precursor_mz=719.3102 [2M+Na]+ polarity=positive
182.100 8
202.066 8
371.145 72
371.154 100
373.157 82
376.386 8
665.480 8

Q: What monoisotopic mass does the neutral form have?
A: 348.1620
Q: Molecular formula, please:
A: C17H24N4O2S
Q: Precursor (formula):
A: C34H48N8NaO4S2+
Q: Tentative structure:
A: CC1CN(C(=O)Nc2cn(C)nc2C(C)C)CC(c2ccsc2)O1
Q: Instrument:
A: Bruker timsTOF Pro 2
Q: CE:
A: stepped 20/40/60 eV
